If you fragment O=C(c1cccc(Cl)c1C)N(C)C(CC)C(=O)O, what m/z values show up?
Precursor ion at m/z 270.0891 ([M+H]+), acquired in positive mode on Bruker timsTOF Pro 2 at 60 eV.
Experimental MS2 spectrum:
72.984	2
89.039	44	C7H5+
99.000	29
125.016	100	C7H6Cl+
153.011	3	C8H6ClO+
CCS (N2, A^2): 156.8
